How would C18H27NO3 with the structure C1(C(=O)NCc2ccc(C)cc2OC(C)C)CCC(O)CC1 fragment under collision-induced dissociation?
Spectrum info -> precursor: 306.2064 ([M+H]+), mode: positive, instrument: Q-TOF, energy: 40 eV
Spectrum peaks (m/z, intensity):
w [0-5%]: 81.071 [C6H9+],91.055 [C7H7+],105.070 [C8H9+],163.113 [C11H15O+]
m [5-30%]: 77.040 [C6H5+],93.071 [C7H9+]
s [30-100%]: 121.066 [C8H9O+]
CCS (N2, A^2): 269.0
